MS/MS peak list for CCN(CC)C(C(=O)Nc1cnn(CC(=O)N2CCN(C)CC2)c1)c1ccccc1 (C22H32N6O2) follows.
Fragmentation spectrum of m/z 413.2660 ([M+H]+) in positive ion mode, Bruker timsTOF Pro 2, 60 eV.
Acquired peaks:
162.1285 999
157.0766 609
184.0879 609
212.0824 590
130.0652 443
134.0971 374
183.0799 225
101.1077 206
91.0546 198
167.0607 159
99.0909 136
198.0668 105
169.0767 102
106.0655 100
98.0840 95
185.0717 92
CCS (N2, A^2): 200.8
